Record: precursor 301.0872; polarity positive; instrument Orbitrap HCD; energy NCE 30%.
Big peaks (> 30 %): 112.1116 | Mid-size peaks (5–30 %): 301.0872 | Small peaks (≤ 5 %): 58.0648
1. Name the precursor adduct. [M+H]+
2. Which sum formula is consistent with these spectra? C14H18Cl2N2O
3. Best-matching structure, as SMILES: O=C(CN1CCCCCC1)Nc1cc(Cl)cc(Cl)c1
